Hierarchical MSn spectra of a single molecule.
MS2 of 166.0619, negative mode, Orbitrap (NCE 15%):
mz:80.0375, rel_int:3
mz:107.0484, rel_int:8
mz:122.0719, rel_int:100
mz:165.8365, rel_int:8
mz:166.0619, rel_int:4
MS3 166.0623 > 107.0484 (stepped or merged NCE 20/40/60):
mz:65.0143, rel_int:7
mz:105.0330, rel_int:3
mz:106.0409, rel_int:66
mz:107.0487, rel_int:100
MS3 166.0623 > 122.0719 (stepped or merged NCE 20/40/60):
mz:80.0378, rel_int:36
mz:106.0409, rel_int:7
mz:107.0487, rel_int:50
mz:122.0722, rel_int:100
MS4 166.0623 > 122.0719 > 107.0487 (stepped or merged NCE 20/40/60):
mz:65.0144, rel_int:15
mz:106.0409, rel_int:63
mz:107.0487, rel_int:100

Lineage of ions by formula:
C7H8N3O2- -(C2H3O2)-> C5H5N3-
C7H8N3O2- -(CO2)-> C6H8N3- -(CH3)-> C5H5N3-
- By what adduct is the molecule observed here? [M-H]-
- Chemical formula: C7H9N3O2
- Class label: Organic acids and derivatives > Carboxylic acids and derivatives > Amino acids, peptides, and analogues
- Metabolite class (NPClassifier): Alkaloids; Histidine alkaloids
- Putative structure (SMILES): O=C(O)C1Cc2nc[nH]c2CN1
- Compound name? Spinacine
